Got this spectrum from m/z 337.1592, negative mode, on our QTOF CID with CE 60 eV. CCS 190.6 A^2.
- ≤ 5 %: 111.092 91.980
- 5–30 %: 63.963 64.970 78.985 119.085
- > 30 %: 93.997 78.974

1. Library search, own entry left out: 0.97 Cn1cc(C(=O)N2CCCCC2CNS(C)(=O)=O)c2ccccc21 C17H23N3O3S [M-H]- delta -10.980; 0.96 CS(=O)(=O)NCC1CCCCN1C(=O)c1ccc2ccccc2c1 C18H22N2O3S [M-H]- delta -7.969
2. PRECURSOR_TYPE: [M-H]-
3. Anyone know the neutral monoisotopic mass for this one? 338.1664
4. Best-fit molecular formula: C17H26N2O3S
5. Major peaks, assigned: 93.997 CH4NO2S-; 78.985 CH3O2S-; 78.974 HNO2S-; 64.970 HO2S-; 63.963 O2S-
6. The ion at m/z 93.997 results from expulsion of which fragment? C16H21NO
7. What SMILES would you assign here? Cc1cc(C)c(C(=O)N2CCC(CNS(C)(=O)=O)CC2)c(C)c1
